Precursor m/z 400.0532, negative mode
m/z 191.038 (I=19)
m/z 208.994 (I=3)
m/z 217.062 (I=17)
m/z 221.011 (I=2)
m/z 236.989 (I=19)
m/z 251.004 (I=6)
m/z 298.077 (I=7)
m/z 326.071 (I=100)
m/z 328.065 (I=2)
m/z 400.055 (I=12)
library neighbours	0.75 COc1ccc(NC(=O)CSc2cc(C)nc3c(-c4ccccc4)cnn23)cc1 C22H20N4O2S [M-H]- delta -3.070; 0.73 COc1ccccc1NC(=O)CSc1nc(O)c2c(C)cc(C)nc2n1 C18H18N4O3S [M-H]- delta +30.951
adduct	[M-H]-
neutral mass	401.0601
formula	C19H16ClN3O3S
fragments	251.004 C11H8ClN2OS-; 236.989 C10H6ClN2OS-; 208.994 C9H6ClN2S-
smiles	COc1cccc(NC(=O)CSc2nccn(-c3cccc(Cl)c3)c2=O)c1
instrument	Bruker timsTOF Pro 2
collision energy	20 eV
ccs	192.7
